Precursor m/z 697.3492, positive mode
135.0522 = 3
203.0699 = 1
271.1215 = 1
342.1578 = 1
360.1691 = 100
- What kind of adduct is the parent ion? [2M+Na]+
- Monoisotopic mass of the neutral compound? 337.1802
- Neutral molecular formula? C17H24FN3O3
- Which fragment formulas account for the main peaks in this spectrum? 135.0522 C5H8N2NaO+
- What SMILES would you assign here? COCC1(C(N)=O)CCCN1CC(=O)N(C)Cc1ccccc1F
- Instrument: Bruker timsTOF Pro 2
- Collision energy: 60 eV
- Collision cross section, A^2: 259.0
